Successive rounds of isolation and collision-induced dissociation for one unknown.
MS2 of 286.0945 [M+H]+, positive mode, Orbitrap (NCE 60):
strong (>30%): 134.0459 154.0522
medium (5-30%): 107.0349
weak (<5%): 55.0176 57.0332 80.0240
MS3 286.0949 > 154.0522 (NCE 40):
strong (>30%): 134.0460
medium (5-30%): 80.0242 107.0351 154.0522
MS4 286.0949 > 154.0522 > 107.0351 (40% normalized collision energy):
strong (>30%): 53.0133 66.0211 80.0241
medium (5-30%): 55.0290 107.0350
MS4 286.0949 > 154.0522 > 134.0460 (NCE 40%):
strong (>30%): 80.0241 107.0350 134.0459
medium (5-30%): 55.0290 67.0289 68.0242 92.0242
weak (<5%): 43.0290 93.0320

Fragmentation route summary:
C10H13FN5O4+ -(C5H8O4)-> C5H5FN5+ -(CH2FN)-> C4H3N4+
C10H13FN5O4+ -(C5H8O4)-> C5H5FN5+ -(FH)-> C5H4N5+
Elemental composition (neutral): C10H12FN5O4
Is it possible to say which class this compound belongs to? Nucleosides, nucleotides, and analogues > Purine nucleosides
Tentative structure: C1(n2cnc3c(N)nc(F)nc32)OC(CO)C(O)C1O
Compound: Fludarabine
